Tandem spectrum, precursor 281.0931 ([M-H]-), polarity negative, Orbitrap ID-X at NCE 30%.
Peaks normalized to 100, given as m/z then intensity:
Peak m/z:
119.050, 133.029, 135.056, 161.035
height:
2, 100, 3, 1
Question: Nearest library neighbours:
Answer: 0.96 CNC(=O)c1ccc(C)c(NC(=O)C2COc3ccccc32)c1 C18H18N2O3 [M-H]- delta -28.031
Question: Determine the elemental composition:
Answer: C16H14N2O3
Question: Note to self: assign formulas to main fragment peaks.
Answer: 133.029 C8H5O2-
Question: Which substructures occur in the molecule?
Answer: amide, benzene ring
Question: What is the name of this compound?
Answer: N-(3-carbamoylphenyl)-2,3-dihydro-1-benzofuran-3-carboxamide
Question: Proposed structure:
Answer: NC(=O)c1cccc(NC(=O)C2COc3ccccc32)c1
